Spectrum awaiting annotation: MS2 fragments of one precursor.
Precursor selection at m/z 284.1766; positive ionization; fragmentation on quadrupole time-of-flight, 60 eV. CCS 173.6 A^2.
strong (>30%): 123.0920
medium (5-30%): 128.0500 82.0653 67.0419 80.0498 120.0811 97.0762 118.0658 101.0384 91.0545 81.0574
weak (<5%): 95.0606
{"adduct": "[M+H]+", "formula": "C17H21N3O", "smiles": "Cc1n[nH]c(C)c1C(C)CC(=O)N1CCc2ccccc21"}
